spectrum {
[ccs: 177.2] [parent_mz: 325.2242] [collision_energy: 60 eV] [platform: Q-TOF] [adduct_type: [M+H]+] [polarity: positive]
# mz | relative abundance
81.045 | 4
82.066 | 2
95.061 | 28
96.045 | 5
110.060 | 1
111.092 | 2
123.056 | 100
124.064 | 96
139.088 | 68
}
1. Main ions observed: 139.088 C7H11N2O+, 124.064 C6H8N2O+, 123.056 C6H7N2O+, 96.045 C5H6NO+, 95.061 C5H7N2+, 81.045 C4H5N2+
2. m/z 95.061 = C5H7N2+
3. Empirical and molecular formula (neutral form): C16H28N4O3
4. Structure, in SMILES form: COc1c(CN2CCCC(O)(CC(=O)N(C)C)C2)c(C)nn1C
